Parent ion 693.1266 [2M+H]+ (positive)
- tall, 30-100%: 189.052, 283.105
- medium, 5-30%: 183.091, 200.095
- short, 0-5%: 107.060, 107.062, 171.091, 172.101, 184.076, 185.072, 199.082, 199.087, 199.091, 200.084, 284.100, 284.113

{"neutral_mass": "346.0599", "formula": "C14H13F3N2O3S", "fragments": "189.052 C9H8F3O+", "rdbe": "8", "smiles": "c1(C)cnc(S(=O)(=O)Cc2ccc(OCC(F)(F)F)cc2)nc1", "name": "5-methyl-2-{[4-(2,2,2-trifluoroethoxy)phenyl]methanesulfonyl}pyrimidine", "instrument": "Bruker timsTOF Pro 2", "collision_energy": "60 eV", "ccs": "236.6"}
